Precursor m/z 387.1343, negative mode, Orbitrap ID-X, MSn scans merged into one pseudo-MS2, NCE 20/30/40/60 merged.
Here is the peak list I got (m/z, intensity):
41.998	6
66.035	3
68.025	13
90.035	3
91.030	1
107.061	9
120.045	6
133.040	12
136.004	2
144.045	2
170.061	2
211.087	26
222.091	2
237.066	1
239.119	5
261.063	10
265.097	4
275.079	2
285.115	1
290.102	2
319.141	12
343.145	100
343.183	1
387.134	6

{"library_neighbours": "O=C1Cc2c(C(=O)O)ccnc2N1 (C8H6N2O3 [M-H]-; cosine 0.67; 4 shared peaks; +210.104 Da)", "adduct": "[M-H]-", "candidate_formulas": "C20H24ClF3O2 (-0.3 ppm), C23H20N2O4 (-1.9 ppm), C8H21F5N8O2S (-3.2 ppm), C15H27ClF2N2O3S (+4.3 ppm), C20H21FN2O5 (-4.8 ppm); 64 CHNOPSFCl formulas within 5 ppm", "formula": "C23H20N2O4", "smiles": "O=C(CCc1ccccc1)Nc1cccc(NC(=O)c2ccccc2C(=O)O)c1"}
